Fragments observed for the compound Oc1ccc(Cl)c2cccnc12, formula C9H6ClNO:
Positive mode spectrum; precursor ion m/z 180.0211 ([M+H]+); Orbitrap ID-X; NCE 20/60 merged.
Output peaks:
180.0215 (100)(C9H7ClNO+) 162.0108 (5)(C9H5ClN+) 145.0523 (25)(C9H7NO+) 144.0445 (5)(C9H6NO+) 127.0417 (8)(C9H5N+) 126.0339 (2)(C9H4N+) 117.0573 (31)(C8H7N+) 116.0495 (2)(C8H6N+)
